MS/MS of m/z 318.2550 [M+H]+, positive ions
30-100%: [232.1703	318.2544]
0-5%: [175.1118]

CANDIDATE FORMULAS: C17H36NO2P (-2.0 ppm), C19H31N3O (+3.2 ppm), C16H35N3OS (-7.4 ppm), C12H28FN9 (+8.0 ppm); 6 CHNOPSFCl formulas within 10 ppm
FORMULA: C19H31N3O
GROUPS: amide, secondary amine, tertiary amine, benzene ring, piperazine
SMILES: CN(CCN1CCNCC1)C(=O)c1ccccc1CC(C)(C)C
INSTRUMENT: Bruker timsTOF Pro 2
COLLISION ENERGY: 20 eV
